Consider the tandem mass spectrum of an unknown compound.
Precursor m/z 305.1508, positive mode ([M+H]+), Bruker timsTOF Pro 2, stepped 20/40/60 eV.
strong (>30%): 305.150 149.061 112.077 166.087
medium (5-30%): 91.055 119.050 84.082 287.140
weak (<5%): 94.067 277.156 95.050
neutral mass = 304.1423
fragments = 166.087 C9H12NO2+; 149.061 C9H9O2+; 112.077 C6H10NO+
formula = C16H20N2O4
groups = amide, lactam, benzene ring
smiles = O=C1CCCCC(C(=O)NCCc2ccc3c(c2)OCO3)N1
